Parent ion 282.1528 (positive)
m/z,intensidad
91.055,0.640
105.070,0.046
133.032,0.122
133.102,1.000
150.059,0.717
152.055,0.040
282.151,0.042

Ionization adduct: [M+H]+. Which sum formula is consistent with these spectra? C15H23NO2S. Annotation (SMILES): CC(C)C(NCC1CCS(=O)(=O)C1)c1ccccc1. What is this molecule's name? 3-{[(2-methyl-1-phenylpropyl)amino]methyl}-1lambda6-thiolane-1,1-dione. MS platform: Bruker timsTOF Pro 2. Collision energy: 20 eV. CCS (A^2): 164.2.
